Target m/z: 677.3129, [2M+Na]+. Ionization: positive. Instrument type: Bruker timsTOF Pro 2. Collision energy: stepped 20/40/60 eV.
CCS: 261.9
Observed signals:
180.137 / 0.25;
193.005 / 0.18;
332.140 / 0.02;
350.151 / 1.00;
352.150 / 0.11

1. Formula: C15H25N3O3S
2. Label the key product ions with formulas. 180.137 C9H19NNaO+
3. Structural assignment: COCc1csc(NC(=O)N(C)CC2(O)CCCCCC2)n1
